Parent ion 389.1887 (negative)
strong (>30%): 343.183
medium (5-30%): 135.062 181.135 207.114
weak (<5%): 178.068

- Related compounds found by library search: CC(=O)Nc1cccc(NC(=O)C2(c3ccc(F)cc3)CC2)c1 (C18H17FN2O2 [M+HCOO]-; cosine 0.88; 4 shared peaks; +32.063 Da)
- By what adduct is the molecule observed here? [M+HCOO]-
- Formula: C20H25FN2O2
- MS2 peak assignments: 343.183 C20H24FN2O2-, 207.114 C11H15N2O2-, 181.135 C10H17N2O-, 135.062 C9H8F-
- Functional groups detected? amide; benzene ring; aryl fluoride
- 2D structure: O=C(NC1(C(=O)NCC2CC2)CCCC1)C1CC1c1cccc(F)c1
- Instrument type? Bruker timsTOF Pro 2
- Which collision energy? stepped 20/40/60 eV
- Collision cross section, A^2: 193.4
